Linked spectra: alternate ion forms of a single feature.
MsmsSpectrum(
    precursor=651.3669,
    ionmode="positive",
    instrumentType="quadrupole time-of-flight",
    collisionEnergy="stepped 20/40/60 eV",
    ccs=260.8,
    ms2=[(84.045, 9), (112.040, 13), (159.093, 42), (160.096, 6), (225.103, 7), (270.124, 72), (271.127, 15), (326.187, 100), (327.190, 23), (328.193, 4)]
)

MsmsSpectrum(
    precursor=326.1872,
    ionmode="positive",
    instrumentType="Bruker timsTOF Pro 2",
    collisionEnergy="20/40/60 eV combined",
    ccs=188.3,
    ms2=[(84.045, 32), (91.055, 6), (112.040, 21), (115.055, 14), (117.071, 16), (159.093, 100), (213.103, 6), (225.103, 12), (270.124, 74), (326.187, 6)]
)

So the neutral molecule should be 325.1798 from 651.3669 as [2M+H]+; 325.1799 from 326.1872 as [M+H]+.
{"formula": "C19H23N3O2", "fragments": "from the [2M+H]+ precursor, 326.187 C19H24N3O2+; 270.124 C15H16N3O2+; 225.103 C14H13N2O+; 159.093 C10H11N2+; 84.045 C4H6NO+", "smiles": "CC(C)(C)N1CC(c2nc(-c3ccc4c(c3)CCC4)no2)CC1=O"}
